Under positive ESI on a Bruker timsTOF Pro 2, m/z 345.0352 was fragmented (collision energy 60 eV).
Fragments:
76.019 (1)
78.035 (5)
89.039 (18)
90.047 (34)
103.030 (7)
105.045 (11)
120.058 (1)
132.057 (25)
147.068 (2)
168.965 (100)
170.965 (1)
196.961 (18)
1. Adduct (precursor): [M+H]+
2. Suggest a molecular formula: C15H13BrN4O
3. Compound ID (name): 5-bromo-N-({3H-imidazo[4,5-b]pyridin-2-yl}methyl)-2-methylbenzamide
4. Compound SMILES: Cc1ccc(Br)cc1C(=O)NCc1nc2cccnc2[nH]1
